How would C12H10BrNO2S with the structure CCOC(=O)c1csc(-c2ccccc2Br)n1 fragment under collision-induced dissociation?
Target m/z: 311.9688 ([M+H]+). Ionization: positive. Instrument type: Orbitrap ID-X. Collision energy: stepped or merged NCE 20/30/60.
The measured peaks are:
- +++ (30-100%): 283.9374
- ++ (5-30%): 56.9792	159.0135	237.9319	311.9688
- + (0-5%): 187.0084	193.9598
